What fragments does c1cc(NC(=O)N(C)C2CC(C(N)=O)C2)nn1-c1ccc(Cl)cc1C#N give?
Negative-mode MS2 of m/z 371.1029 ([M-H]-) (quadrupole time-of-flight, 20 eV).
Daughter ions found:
Mass | int | label
371.104 | 100 | C17H16ClN6O2-
127.087 | 76 | C6H11N2O-
243.009 | 60 | C11H4ClN4O-
200.002 | 28 | C10H3ClN3-
217.029 | 8 | C10H6ClN4-
328.097 | 6 | C16H15ClN5O-
CCS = 191.1
